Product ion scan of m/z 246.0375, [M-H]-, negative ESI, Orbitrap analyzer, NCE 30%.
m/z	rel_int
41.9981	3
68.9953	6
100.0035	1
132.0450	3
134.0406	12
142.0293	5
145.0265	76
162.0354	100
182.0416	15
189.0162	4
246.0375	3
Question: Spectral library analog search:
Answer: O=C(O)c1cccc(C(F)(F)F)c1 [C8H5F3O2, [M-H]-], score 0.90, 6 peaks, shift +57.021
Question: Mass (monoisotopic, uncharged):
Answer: 247.0456
Question: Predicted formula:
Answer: C10H8F3NO3
Question: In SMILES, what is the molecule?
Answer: O=C(O)CNC(=O)c1ccccc1C(F)(F)F
